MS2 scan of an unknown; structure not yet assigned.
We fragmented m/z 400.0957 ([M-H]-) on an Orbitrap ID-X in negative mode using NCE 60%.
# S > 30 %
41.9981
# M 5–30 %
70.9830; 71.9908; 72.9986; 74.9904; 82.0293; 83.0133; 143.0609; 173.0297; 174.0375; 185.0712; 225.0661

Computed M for [M-H]-: 400.0957 + 1.0073 = 401.1030
The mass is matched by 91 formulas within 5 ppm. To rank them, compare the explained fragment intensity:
C12H16FN9O4S -0.1 ppm, 100%
C13H20N7O4PS -1.3 ppm, 100%
C19H19N3O5S -3.9 ppm, 100%
Tied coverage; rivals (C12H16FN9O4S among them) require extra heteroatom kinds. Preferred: C19H19N3O5S, -3.9 ppm, RDBE 12.
So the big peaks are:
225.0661 C13H9N2O2-, loss of C6H9NO3S
185.0712 C11H9N2O-, loss of C8H9NO4S
143.0609 C9H7N2-, loss of C10H11NO5S
83.0133 C4H3O2-, loss of C15H15N3O3S
82.0293 C4H4NO-, loss of C15H14N2O4S
72.9986 C2H3NS-, loss of C17H15N2O5
71.9908 C2H2NS-, loss of C17H16N2O5
70.9830 C2HNS-, loss of C17H17N2O5
41.9981 CNO-, loss of C18H18N2O4S; cyanate
Fragment-to-structure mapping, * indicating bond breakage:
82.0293 *c1noc(C)c1*
Compound: oxacillin. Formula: C19H19N3O5S. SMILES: Cc1onc(-c2ccccc2)c1C(=O)NC1C(=O)N2C1SC(C)(C)C2C(=O)O.
